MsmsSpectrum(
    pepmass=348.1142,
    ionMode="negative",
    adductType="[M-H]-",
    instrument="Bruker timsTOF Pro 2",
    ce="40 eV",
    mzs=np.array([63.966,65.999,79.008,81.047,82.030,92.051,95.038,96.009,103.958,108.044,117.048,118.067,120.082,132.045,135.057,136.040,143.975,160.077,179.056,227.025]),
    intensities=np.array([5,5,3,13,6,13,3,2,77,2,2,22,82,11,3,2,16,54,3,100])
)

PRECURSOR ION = C15H18N5O3S-
FORMULA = C15H19N5O3S
SMILES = CCN(C(=O)CS(=O)(=O)Cc1nnnn1C1CC1)c1ccccc1
